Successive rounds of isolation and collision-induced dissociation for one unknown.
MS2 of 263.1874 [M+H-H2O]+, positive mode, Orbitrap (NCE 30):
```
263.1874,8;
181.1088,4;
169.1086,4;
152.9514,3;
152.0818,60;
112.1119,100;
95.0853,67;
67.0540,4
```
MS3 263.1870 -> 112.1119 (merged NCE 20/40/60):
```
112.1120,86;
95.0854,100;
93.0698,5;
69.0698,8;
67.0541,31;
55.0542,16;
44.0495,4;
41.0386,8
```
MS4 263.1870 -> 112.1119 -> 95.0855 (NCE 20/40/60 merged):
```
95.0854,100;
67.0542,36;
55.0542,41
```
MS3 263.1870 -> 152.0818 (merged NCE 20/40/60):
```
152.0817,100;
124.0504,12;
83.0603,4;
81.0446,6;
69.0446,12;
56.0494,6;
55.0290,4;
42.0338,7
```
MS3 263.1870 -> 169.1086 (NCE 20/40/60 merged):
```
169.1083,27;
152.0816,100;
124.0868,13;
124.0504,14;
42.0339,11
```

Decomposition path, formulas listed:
C14H23N4O+ -(C7H9N3O)-> C7H14N+ -(H3N)-> C7H11+
C14H23N4O+ -(C7H13N)-> C7H10N3O+
C14H23N4O+ -(C7H10)-> C7H13N4O+
Question: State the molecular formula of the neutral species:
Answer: C14H24N4O2
Question: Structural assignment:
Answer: C1CCCC(O)(CNC(=O)Nc2cn(C)nc2CC)C1
